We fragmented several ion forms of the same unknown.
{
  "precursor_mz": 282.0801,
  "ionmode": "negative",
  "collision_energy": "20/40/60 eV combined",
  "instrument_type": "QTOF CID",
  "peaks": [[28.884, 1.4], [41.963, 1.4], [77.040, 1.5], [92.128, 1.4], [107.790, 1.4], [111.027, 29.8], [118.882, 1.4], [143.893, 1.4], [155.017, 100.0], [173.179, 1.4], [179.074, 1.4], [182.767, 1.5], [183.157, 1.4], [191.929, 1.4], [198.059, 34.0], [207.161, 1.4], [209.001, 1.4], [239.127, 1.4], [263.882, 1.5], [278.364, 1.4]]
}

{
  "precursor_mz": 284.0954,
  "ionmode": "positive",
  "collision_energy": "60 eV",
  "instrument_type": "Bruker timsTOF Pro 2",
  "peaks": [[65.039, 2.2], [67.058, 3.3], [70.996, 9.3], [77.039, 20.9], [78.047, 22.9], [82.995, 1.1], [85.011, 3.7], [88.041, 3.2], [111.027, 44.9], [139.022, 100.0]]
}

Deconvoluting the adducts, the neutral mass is 283.0874 from 282.0801 as [M-H]-; 283.0881 from 284.0954 as [M+H]+.
Best-fit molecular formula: C13H17NO4S. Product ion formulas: from the [M-H]- precursor, 198.059 C9H12NO2S-, 111.027 C6H7S-. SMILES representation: C(C(=O)O)C1CN(C(=O)c2cc(C)sc2C)CCO1.
